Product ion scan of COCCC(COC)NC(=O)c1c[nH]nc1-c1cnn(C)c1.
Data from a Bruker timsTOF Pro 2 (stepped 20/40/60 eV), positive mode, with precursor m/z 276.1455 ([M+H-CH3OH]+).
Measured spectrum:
106.040[50] / 108.056[38] / 119.061[71] / 120.056[168] / 121.040[24] / 132.056[51] / 134.035[112] / 148.051[311] / 160.039[51] / 174.078[274] / 175.062[999] / 188.093[49] / 276.146[931]
